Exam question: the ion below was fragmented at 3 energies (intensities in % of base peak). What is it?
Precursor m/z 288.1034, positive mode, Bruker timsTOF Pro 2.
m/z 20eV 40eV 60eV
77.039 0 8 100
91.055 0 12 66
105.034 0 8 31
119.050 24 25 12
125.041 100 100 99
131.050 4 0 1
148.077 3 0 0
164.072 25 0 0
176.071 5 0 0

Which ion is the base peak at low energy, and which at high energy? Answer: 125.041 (C7H6FO+) and 77.039 (C6H5+), respectively.
Question: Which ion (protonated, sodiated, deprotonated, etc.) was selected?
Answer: [M+H]+
Question: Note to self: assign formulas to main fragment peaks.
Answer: 125.041 C7H6FO+; 77.039 C6H5+
Question: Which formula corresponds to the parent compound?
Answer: C16H14FNO3
Question: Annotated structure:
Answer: O1CC(C(=O)NCc2ccc(O)c(F)c2)c2ccccc21
